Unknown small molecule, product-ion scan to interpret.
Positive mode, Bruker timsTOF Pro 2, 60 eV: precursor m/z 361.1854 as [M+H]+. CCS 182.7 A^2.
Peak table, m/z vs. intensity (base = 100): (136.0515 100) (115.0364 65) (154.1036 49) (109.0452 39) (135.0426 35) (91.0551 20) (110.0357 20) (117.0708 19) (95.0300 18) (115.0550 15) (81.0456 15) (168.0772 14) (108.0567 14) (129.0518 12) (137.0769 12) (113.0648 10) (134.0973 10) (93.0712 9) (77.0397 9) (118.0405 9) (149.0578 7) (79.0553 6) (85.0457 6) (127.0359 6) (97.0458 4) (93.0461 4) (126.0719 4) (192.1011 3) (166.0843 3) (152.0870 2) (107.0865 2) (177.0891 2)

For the [M+H]+ case the neutral comes to 361.1854 - 1.0073 = 360.1781 Da.
62 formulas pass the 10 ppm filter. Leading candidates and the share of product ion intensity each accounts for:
C11H21FN10O3 -0.2 ppm, 100%
C17H27F2N2O2P +0.8 ppm, 97%
C16H23F3N4O2 +2.3 ppm, 100%
C16H26F2N4OS -3.9 ppm, 100%
C19H22F2N4O +5.4 ppm, 97%
Tie-break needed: C16H23F3N4O2 = C11H21FN10O3 on fragment coverage. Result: C16H23F3N4O2 (+2.3 ppm, RDBE 6).
How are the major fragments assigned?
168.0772 C7H10N3O2+, loss of C9H14F3N
149.0578 C7H8F3+, loss of C9H16N4O2
135.0426 C6H6F3+, loss of C10H18N4O2
127.0359 C7H5F2+, loss of C9H19FN4O2
118.0405 C6H4N3+, loss of C10H20F3NO2
109.0452 C7H6F+, loss of C9H18F2N4O2
Bond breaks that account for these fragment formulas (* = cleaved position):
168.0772 *C(=O)Nc1ccn(CCOC)n1
135.0426 *C(C(F)(F)F)C1(*)CCC1
Confirmed: COCCn1ccc(NC(=O)N2CCC(C(F)(F)F)C3(CCC3)C2)n1 (C16H23F3N4O2).
